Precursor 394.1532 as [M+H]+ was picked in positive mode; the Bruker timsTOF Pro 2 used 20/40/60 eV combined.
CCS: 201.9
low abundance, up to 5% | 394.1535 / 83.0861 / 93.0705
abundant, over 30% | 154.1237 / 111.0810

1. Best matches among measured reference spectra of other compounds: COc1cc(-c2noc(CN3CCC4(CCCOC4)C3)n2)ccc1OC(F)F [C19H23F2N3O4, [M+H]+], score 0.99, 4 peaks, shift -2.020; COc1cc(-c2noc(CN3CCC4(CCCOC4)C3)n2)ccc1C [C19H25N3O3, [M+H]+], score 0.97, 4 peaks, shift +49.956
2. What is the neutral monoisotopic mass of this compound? 393.1455
3. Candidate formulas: C19H24ClN3O4 (+1.0 ppm), C18H24N3O5P (+1.4 ppm), C23H24NO3P (-8.8 ppm); 121 CHNOPSFCl formulas within 10 ppm
4. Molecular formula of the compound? C19H24ClN3O4
5. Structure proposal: COc1cc(-c2noc(CN3CCC4(CCCOC4)C3)n2)cc(Cl)c1OC
